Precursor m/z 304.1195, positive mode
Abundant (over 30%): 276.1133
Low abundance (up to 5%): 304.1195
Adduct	[M+H]+
Neutral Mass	303.1120
Candidate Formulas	C17H13N5O (+0.7 ppm), C14H22FNOS2 (-1.5 ppm), C10H23Cl2N3O3 (+1.9 ppm); 18 CHNOPSFCl formulas within 5 ppm
Formula	C17H13N5O
Rdbe	14
Smiles	Cc1ccc(-n2nnnc2-c2c[nH]c3ccccc3c2=O)cc1
Instrument	Orbitrap ID-X
Collision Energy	NCE 15
